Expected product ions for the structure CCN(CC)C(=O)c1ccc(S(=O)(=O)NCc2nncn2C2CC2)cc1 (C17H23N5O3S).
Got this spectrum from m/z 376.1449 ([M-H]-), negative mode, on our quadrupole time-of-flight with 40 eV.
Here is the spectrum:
- INTENSE (> 30 %): 81.0451,176.1081 [C11H14NO-],192.1030,231.1499,255.0800 [C11H15N2O3S-],295.1118
- MODERATE (5–30 %): 190.1105,191.1196,202.1105,240.0697 [C11H14NO3S-],272.1508,376.1443 [C17H22N5O3S-]
- FAINT (≤ 5 %): 159.0707 [C5H11N4S-],187.0870,204.1385
